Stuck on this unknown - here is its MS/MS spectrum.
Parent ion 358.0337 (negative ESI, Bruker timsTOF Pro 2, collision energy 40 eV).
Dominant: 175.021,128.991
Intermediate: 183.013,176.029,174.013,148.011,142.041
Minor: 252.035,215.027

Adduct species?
[M-H]-
PRECURSOR_FORMULA:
C16H10ClFN5S-
Determine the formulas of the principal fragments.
128.991 C6H3ClF-
Molecular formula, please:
C16H11ClFN5S
Note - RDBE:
13
Substructures:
aniline nitrogen; benzene ring; pyridine; imidazole; aryl fluoride; aryl chloride
Structure, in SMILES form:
c1cncc(-c2cn3nc(NCc4c(F)cccc4Cl)sc3n2)c1
